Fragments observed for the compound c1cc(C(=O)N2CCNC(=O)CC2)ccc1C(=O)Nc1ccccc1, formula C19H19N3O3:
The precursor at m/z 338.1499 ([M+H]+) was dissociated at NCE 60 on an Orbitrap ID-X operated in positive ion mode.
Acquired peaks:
56.0494 : 5 C3H6N+
97.0760 : 8 C5H9N2+
103.0178 : 12 C7H3O+
104.0256 : 100 C7H4O+
132.0206 : 15 C8H4O2+
136.0155 : 20
152.0621 : 31
153.0700 : 47
167.0731 : 29 C12H9N+
168.0811 : 17 C12H10N+
169.0650 : 9
179.0495 : 7 C13H7O+
195.0681 : 45 C13H9NO+
196.0759 : 14 C13H10NO+
224.0711 : 36 C14H10NO2+
227.0583 : 7 C13H9NO3+
